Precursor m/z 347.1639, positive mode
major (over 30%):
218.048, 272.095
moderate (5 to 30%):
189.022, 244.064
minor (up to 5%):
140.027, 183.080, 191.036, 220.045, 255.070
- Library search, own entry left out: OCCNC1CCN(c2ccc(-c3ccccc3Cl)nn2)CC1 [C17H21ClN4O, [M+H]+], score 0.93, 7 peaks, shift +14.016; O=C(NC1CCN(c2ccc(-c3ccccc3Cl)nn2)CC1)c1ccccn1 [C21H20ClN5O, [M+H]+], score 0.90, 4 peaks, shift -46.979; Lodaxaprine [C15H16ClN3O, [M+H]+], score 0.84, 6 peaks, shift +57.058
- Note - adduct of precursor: [M+H]+
- Based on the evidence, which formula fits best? C18H23ClN4O
- Main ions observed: 272.095 C15H15ClN3+, 244.064 C13H11ClN3+, 218.048 C11H9ClN3+
- Compute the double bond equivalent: 9
- Give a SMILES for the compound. CN(CCO)C1CCN(c2ccc(-c3ccccc3Cl)nn2)CC1
- What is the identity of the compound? 2-({1-[6-(2-chlorophenyl)pyridazin-3-yl]piperidin-4-yl}(methyl)amino)ethan-1-ol
- Which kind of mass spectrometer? Bruker timsTOF Pro 2
- CE: 40 eV
- CCS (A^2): 252.1
